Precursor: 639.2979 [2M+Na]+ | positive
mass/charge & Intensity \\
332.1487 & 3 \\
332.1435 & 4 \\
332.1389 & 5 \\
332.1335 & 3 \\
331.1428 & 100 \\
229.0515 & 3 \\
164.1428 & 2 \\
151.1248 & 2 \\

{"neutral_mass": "308.1536", "formula": "C16H21FN2O3", "smiles": "CC(=O)Nc1ccc(F)c(C(=O)N(C)CC2CCCCO2)c1", "instrument": "Bruker timsTOF Pro 2", "collision_energy": "60 eV", "ccs": "246.3"}
